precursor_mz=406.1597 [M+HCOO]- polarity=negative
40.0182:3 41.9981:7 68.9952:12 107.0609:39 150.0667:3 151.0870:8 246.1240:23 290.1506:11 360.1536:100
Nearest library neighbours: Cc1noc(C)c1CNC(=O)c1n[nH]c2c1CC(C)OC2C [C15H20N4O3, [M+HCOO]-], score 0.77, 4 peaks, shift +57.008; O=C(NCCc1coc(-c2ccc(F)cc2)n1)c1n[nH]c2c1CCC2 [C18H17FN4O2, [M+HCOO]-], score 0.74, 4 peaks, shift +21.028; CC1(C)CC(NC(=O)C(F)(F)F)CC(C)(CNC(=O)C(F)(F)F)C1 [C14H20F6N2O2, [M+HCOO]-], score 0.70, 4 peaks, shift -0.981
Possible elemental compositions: C16H22F3N3O3 (+0.5 ppm), C13H27Cl2F2N5 (+0.9 ppm), C9H22F3N9OS (-1.4 ppm); 35 CHNOPSFCl formulas within 5 ppm
Which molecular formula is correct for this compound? C16H22F3N3O3
Can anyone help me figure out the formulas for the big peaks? 360.1536 C16H21F3N3O3-, 246.1240 C13H16N3O2-, 107.0609 C6H7N2-
Neutral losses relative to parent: CH2O2 (formic acid from the adduct) to 360.1536
Structure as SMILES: O1C(C)Cc2c(C(=O)NC3CCC(O)(C(F)(F)F)CC3)n[nH]c2C1C
Instrument: Orbitrap ID-X
Which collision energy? merged NCE 15/20/60
